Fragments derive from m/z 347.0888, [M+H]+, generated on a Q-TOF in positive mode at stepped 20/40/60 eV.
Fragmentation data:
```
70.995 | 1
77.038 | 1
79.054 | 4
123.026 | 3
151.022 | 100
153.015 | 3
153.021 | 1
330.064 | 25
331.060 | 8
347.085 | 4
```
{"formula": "C17H18N2O2S2", "smiles": "C1CCc2c(sc(NC(=O)c3cc4c(s3)CCC4)c2C(N)=O)C1"}
